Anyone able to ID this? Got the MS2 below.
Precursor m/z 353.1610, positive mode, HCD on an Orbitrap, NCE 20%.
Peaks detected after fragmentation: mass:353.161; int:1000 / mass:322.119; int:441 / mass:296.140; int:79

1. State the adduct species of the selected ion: [M+H]+
2. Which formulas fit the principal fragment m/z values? 322.119 C18H16N3O3+, 296.140 C17H18N3O2+
3. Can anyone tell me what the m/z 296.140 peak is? C17H18N3O2+
4. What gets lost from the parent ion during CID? CH5N (methylamine) to 322.119
5. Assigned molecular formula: C19H20N4O3
6. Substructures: aniline nitrogen, urea, benzene ring
7. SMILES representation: N(C)C(=O)N1N=C(c2ccc(N)cc2)c2cc3c(cc2CC1C)OCO3
